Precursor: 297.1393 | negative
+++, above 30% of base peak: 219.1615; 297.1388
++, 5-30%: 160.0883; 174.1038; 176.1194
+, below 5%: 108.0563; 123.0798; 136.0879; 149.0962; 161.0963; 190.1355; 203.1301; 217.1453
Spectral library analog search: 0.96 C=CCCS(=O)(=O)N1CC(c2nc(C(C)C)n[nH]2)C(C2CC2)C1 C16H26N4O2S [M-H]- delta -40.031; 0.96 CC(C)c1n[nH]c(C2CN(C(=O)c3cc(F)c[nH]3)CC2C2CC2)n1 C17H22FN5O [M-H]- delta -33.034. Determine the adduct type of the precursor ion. [M-H]-. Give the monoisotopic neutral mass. 298.1463. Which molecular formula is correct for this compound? C13H22N4O2S. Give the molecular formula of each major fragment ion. 219.1615 C12H19N4-; 176.1194 C10H14N3-; 174.1038 C10H12N3-; 160.0883 C9H10N3-. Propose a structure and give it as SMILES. CC(C)c1n[nH]c(C2CN(S(C)(=O)=O)CC2C2CC2)n1. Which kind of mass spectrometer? Bruker timsTOF Pro 2. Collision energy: 20/40/60 eV combined. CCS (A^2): 179.8.
